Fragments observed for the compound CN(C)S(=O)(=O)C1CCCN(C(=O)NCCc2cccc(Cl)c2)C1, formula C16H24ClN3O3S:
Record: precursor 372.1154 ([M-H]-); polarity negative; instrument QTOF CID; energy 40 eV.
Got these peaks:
major, > 30 %: m/z 108.0125 [C2H6NO2S-] / 118.0090 / 162.0589 [C6H12NO2S-]
moderate, 5–30 %: m/z 63.9613 [O2S-] / 64.9711 [HO2S-]
minor, ≤ 5 %: m/z 64.9774
Ion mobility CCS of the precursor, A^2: 184.5
